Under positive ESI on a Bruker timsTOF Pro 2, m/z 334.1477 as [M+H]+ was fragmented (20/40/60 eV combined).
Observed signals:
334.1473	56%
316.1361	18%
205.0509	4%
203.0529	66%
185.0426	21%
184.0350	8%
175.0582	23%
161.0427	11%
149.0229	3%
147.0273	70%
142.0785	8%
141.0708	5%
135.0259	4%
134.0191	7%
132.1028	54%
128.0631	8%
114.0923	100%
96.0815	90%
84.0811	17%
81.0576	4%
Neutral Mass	333.1399
Precursor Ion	C18H24NO3S+
Fragments	316.1361 C18H22NO2S+, 203.0529 C12H11OS+, 185.0426 C12H9S+, 175.0582 C11H11S+, 147.0273 C9H7S+, 132.1028 C6H14NO2+, 114.0923 C6H12NO+, 96.0815 C6H10N+
Neutral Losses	H2O (water) to 316.1361
Diagnostic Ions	84.0811 = tetrahydropyridinium (piperidine type)
Formula	C18H23NO3S
Rdbe	8
Groups	amide; alcohol; benzene ring; piperidine; thiophene
Smiles	O=C(CCCc1csc2ccccc12)N1CCCC(O)(CO)C1
